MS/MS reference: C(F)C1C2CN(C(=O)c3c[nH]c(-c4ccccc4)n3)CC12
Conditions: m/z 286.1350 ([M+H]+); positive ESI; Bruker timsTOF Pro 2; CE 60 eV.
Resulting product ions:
strong (>30%): 116.0497
medium (5-30%): 89.0388 128.0503 [C6H7FNO+] 143.0613 171.0559 [C10H7N2O+]
weak (<5%): 77.0386 [C6H5+]
Ion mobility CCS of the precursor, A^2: 171.6
